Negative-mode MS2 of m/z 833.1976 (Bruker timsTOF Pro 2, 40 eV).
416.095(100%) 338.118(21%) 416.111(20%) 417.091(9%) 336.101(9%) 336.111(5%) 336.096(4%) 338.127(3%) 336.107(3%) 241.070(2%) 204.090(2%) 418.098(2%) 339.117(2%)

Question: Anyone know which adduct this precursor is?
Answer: [2M-H]-
Question: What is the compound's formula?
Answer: C16H23N3O6S2
Question: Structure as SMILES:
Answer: O=S(=O)(c1ccc(O)c(NC(=O)C2CCCN2S(C)(=O)=O)c1)N1CCCC1
